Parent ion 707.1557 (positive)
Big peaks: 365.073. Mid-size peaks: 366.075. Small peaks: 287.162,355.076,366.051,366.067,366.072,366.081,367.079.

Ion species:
[2M+Na]+
Formula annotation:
C15H13F3N2O4
Instrument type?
Bruker timsTOF Pro 2
CE:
60 eV
CCS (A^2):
249.4
